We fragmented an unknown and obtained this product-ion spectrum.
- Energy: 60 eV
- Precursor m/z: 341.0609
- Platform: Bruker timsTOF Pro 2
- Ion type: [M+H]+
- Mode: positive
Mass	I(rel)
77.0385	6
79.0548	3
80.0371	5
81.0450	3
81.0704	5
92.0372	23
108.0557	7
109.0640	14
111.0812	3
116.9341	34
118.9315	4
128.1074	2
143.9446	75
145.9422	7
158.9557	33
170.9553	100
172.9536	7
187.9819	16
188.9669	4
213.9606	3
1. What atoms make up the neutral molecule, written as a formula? C13H17BrN4O2
2. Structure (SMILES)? O=C(NCc1ncc(Br)cn1)NC1CC12CCOCC2
